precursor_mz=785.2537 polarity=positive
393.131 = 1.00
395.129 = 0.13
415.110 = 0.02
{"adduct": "[2M+H]+", "neutral_mass": "392.1228", "formula": "C19H24N2O3S2", "instrument": "Bruker timsTOF Pro 2", "collision_energy": "20 eV", "ccs": "266.0"}
